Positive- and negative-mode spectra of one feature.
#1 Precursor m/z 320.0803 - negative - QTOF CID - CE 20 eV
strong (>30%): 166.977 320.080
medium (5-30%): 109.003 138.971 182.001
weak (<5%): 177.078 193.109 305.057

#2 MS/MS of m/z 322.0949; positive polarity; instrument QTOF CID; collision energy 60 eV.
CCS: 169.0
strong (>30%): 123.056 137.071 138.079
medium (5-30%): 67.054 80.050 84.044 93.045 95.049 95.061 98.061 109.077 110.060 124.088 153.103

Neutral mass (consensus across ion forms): 321.0876 from 320.0803 as [M-H]-; 321.0876 from 322.0949 as [M+H]+
Predicted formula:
C11H14F3N5OS
What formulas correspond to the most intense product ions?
from the [M-H]- precursor, 305.057 C10H10F3N5OS-; 182.001 C4H3F3N3S-
Assigned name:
N-[(3-ethyl-5-methoxy-1-methyl-1H-pyrazol-4-yl)methyl]-5-(trifluoromethyl)-1,3,4-thiadiazol-2-amine
Any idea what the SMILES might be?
CCc1nn(C)c(OC)c1CNc1nnc(C(F)(F)F)s1
